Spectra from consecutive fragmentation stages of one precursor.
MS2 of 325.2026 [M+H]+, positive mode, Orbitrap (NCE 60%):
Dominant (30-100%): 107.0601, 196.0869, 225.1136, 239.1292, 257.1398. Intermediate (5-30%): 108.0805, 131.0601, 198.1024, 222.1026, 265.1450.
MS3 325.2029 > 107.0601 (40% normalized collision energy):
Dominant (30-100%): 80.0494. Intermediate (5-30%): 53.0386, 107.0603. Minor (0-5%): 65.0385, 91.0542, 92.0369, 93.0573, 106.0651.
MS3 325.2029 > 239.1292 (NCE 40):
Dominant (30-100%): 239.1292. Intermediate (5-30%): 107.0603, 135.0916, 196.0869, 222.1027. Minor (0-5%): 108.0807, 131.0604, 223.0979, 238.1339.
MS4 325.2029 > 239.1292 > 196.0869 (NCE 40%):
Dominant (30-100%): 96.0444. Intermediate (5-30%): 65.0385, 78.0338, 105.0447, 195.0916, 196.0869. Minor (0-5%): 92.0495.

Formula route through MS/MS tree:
C19H25N4O+ -(C5H10O)-> C14H15N4+ -(C2H5N)-> C12H10N3+
1. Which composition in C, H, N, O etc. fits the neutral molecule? C19H24N4O
2. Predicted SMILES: CC(C)C1CN(c2nc(-c3ccccn3)nc3c2CCC3)CCO1
3. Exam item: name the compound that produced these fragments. 2-(propan-2-yl)-4-[2-(pyridin-2-yl)-5H,6H,7H-cyclopenta[d]pyrimidin-4-yl]morpholine
